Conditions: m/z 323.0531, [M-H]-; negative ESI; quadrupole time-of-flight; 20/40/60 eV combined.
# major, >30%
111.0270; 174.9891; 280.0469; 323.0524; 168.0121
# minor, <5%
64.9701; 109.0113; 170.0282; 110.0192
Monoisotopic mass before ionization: 324.0602. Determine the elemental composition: C14H16N2O3S2. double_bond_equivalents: 8. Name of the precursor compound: 2-(2,5-dimethylthiophene-3-sulfonamido)-2-phenylacetamide. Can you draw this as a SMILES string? c1ccccc1C(NS(=O)(=O)c1cc(C)sc1C)C(N)=O.
